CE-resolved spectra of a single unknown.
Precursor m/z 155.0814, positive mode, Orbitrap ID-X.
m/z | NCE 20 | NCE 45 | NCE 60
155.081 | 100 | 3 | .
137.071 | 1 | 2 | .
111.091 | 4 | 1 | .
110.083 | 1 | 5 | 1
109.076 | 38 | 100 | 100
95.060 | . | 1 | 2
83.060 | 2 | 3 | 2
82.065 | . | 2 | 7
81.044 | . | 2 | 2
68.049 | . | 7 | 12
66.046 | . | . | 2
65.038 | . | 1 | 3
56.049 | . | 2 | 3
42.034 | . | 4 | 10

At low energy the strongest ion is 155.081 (C7H11N2O2+), but at high energy 109.076 (C6H9N2+) outgrows it.
ADDUCT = [M+H]+
FRAGMENTS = 109.076 C6H9N2+
FORMULA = C7H10N2O2
SMILES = Cc1cc(CC(=O)O)n(C)n1
